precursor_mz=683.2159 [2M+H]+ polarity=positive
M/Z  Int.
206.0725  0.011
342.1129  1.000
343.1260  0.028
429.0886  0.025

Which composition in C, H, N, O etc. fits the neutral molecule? C15H15N7OS
2D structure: Cc1nc(NC(C)c2nnc3c(=O)[nH]ccn23)c2c(C)csc2n1
MS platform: Bruker timsTOF Pro 2
CE: 20 eV
Collision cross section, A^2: 222.1
